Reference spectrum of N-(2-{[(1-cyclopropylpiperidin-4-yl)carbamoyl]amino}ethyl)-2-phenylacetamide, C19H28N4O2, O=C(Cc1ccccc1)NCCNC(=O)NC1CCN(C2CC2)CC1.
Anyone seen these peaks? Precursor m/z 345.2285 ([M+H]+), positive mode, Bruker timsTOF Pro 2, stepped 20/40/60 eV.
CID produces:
BEGIN PEAKS
87.055 <5> C3H7N2O+
91.054 <14> C7H7+
96.081 <4> C6H10N+
122.097 <5> C8H12N+
124.112 <29> C8H14N+
162.092 <27> C10H12NO+
167.119 <100> C9H15N2O+
179.119 <32> C10H15N2O+
345.229 <18> C19H29N4O2+
END PEAKS
CCS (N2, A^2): 184.1
